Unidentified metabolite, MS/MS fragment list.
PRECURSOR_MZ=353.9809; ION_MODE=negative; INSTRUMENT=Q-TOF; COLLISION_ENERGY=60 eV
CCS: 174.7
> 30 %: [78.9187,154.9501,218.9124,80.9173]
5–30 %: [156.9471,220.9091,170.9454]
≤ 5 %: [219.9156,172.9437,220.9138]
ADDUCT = [M-H]-
FORMULA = C14H14BrNO3S
GROUPS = aniline nitrogen, sulfonamide, benzene ring, aryl bromide
NAME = 4-bromo-N-(4-ethoxyphenyl)benzene-1-sulfonamide
SMILES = CCOc1ccc(NS(=O)(=O)c2ccc(Br)cc2)cc1
